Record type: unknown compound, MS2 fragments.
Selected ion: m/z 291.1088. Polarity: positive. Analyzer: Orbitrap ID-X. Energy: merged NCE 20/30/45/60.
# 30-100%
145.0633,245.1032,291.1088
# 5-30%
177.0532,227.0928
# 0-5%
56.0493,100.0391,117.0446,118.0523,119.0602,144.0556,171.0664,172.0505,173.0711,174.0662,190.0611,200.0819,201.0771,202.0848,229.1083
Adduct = [M+H]+
Formula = C13H14N4O4
Smiles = CC(O)(CNC(=O)c1ccc(-n2ccnc2)nc1)C(=O)O
